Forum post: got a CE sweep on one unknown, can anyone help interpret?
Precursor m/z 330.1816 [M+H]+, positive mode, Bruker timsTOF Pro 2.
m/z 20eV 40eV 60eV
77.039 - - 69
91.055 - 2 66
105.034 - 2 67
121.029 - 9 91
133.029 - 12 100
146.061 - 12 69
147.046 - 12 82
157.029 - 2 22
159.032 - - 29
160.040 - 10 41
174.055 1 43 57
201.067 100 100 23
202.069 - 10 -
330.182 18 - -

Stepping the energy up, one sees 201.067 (C11H9N2O2+) lose its lead to 133.029 (C8H5O2+).
FRAGMENTS	201.067 C11H9N2O2+; 174.055 C10H8NO2+; 160.040 C9H6NO2+; 159.032 C9H5NO2+; 157.029 C10H5O2+; 147.046 C9H7O2+; 146.061 C9H8NO+; 133.029 C8H5O2+
FORMULA	C18H23N3O3
SMILES	COC1CCCN(C(=O)c2ccccc2Oc2cnn(C)c2)CC1
